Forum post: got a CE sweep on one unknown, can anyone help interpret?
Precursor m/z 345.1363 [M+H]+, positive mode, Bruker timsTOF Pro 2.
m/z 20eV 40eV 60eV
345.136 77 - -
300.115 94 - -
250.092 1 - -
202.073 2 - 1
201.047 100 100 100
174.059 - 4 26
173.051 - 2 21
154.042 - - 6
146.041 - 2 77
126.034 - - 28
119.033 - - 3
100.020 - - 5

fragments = 300.115 C16H15FN3O2+, 201.047 C11H6FN2O+, 174.059 C10H7FN2+, 173.051 C10H6FN2+, 146.041 C9H5FN+
formula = C17H17FN4O3
smiles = COC1CC(C(N)=O)N(C(=O)c2ccc(-c3cncnc3)cc2F)C1
name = (2S,4S)-1-[2-fluoro-4-(pyrimidin-5-yl)benzoyl]-4-methoxypyrrolidine-2-carboxamide
